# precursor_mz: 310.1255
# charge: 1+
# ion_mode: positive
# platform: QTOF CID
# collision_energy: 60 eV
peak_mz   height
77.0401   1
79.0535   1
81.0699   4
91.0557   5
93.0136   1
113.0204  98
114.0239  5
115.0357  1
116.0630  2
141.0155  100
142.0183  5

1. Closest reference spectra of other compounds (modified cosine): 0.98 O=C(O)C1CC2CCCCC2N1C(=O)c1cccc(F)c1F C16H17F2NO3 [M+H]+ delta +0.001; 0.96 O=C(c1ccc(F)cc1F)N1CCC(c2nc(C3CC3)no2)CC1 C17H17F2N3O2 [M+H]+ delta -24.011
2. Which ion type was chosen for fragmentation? [M+H]+
3. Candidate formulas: C16H17F2NO3 (+1.9 ppm), C14H14F3N5 (-6.2 ppm), C13H21F2NO3S (-9.0 ppm); 34 CHNOPSFCl formulas within 10 ppm
4. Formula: C16H17F2NO3
5. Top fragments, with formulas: 141.0155 C7H3F2O+; 113.0204 C6H3F2+; 81.0699 C6H9+
6. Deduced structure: OC(=O)C1CC2CCCCC2N1C(=O)c1cc(F)ccc1F
